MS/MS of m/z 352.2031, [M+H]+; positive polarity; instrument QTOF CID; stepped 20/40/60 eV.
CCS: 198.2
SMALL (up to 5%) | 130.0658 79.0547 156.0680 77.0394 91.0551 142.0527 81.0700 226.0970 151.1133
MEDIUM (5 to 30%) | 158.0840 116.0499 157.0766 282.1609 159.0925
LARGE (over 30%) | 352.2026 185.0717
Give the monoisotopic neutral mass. 351.1947. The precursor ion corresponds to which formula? C21H26N3O2+. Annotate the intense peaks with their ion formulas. 185.0717 C11H9N2O+, 158.0840 C10H10N2+, 116.0499 C8H6N+. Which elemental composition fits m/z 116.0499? C8H6N+. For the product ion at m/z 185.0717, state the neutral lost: C10H17NO. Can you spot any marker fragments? 77.0394 = phenyl. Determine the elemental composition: C21H25N3O2. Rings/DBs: 11. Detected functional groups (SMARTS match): amide; benzene ring; pyrazole. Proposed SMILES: Cc1ccn(-c2ccc(C(=O)NC3C4CCOC4C34CCCC4)cc2)n1.
